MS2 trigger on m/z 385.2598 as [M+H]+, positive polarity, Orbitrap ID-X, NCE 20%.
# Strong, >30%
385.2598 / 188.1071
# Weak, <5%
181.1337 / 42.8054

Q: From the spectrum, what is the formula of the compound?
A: C22H32N4O2
Q: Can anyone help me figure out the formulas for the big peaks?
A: 188.1071 C12H14NO+
Q: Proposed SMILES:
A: Cc1ccc(N2CCCC2)c(C(=O)NC2CCN(C3CCN(C)C3=O)CC2)c1
